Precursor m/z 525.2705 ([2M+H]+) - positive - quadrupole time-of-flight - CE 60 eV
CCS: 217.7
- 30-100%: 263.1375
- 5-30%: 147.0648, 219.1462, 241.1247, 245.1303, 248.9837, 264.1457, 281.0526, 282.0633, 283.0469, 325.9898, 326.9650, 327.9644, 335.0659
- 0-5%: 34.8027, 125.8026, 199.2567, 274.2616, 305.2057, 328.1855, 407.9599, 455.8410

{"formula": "C14H18N2O3", "fragments": "263.1375 C14H19N2O3+; 245.1303 C14H17N2O2+", "smiles": "O=C(O)CC1CCCN(C(=O)c2ccncc2)CC1"}
